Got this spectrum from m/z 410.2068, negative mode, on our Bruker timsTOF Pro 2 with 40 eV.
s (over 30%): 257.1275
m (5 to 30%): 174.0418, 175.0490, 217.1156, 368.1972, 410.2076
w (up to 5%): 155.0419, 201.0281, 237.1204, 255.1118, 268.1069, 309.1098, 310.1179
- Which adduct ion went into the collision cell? [M-H]-
- What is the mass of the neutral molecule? 411.2134
- Give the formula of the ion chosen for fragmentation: C21H27F3N3O2-
- Major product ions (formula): 368.1972 C19H25F3N3O-; 257.1275 C13H16F3N2-; 237.1204 C13H15F2N2-; 175.0490 C7H6F3N2-; 174.0418 C7H5F3N2-
- What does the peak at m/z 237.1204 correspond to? C13H15F2N2-
- Losses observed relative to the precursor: C2H2O (ketene) to 368.1972
- Elemental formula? C21H28F3N3O2
- What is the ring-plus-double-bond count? 8
- Anyone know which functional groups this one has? amide, aniline nitrogen, benzene ring, piperidine, trifluoromethyl
- Structural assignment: N(c1ccc(C(F)(F)F)cc1NC(=O)C1CCN(C(C)=O)CC1)C1CCCCC1
